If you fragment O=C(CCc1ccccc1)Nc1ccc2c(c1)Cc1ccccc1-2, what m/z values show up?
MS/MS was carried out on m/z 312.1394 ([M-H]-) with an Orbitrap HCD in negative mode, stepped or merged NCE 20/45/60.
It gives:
HIGH, >30%	180.081 [C13H10N-],312.139 [C22H18NO-]
MID, 5-30%	41.998 [CNO-]
LOW, <5%	179.074 [C13H9N-],254.109,267.117
